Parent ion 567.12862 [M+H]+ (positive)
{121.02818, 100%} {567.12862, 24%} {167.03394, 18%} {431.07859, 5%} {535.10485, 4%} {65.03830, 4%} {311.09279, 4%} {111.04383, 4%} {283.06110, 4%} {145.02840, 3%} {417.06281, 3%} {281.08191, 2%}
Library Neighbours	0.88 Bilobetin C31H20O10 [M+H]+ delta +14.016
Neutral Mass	566.1213
Formula	C32H22O10
Fragments	535.10485 C31H19O9+; 431.07859 C24H15O8+; 283.06110 C16H11O5+; 145.02840 C9H5O2+; 65.03830 C5H5+
Class	Phenylpropanoids and polyketides > Flavonoids > Biflavonoids and polyflavonoids
Np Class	Shikimates and Phenylpropanoids; Flavonoids; Flavones
Groups	phenol, methoxy, benzene ring
Name	Ginkgetin
Smiles	COc1cc(O)c2c(=O)cc(-c3ccc(OC)c(-c4c(O)cc(O)c5c(=O)cc(-c6ccc(O)cc6)oc45)c3)oc2c1
Instrument	Orbitrap ID-X
Collision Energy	merged NCE 20/60
